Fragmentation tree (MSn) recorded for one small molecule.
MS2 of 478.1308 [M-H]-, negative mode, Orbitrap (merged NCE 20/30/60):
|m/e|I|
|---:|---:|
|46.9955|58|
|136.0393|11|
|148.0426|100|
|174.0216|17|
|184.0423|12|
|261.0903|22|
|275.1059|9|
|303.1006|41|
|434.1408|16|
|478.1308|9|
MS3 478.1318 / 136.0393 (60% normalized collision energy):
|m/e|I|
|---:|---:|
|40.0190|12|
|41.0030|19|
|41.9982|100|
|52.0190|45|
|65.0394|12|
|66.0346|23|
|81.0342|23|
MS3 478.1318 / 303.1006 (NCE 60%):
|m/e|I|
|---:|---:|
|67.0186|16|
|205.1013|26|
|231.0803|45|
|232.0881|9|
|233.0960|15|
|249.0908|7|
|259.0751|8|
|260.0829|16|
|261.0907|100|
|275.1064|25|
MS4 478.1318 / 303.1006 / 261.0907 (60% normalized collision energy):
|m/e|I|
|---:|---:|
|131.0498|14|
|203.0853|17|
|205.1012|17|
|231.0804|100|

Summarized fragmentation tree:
C26H24NO6S-, minus C6H9NO3S gives C20H15O3-, minus C2H2O gives C18H13O2-
FORMULA: C26H25NO6S
SMILES: CSCCC(NC(=O)Cc1c(C)c2cc3c(-c4ccc(C)cc4)coc3cc2oc1=O)C(=O)O
NAME: EiM07-29218
